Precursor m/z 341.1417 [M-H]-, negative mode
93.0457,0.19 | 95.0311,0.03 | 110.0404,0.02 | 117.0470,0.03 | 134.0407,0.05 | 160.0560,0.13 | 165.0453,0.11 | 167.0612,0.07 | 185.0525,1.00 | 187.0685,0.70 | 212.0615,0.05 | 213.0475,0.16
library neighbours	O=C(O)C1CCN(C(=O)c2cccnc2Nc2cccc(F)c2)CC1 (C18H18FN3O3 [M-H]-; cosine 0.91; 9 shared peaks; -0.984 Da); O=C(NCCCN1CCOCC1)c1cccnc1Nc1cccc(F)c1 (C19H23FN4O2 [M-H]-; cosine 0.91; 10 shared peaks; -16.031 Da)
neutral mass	342.1492
formula	C18H19FN4O2
precursor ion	C18H18FN4O2-
fragments	187.0685 C11H8FN2-; 185.0525 C11H6FN2-; 93.0457 C5H5N2-
groups	amide, aniline nitrogen, benzene ring, pyridine, piperidine, aryl fluoride
smiles	c1(C(=O)N2CCC(C(N)=O)CC2)cccnc1Nc1cccc(F)c1
instrument	Bruker timsTOF Pro 2
collision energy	60 eV
ccs	176.7
